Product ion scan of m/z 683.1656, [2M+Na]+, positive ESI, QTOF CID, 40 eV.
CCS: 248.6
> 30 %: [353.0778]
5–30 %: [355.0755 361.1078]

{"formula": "C16H15ClN4O2"}
